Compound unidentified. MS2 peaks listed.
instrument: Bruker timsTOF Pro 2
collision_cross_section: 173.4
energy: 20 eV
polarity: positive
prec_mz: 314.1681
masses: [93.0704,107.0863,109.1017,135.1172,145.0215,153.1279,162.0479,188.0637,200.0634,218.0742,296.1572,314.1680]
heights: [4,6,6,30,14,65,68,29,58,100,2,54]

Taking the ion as [M+H]+, the neutral mass is 314.1681 - 1.0073 = 313.1608 Da.
formula_candidates=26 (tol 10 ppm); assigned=C15H21F2N3O2; error=+2.0 ppm; rdbe=6
Top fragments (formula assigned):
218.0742 C8H10F2N3O2+, loss of C7H12
200.0634 C8H8F2N3O+, loss of C7H14O
162.0479 C5H6F2N3O+, loss of C10H16O
153.1279 C10H17O+, loss of C5H5F2N3O
135.1172 C10H15+, loss of C5H7F2N3O2
Correct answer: O1CCC(NC(=O)c2cc(C(F)F)[nH]n2)CC12CCCCC2 with formula C15H21F2N3O2
Stereo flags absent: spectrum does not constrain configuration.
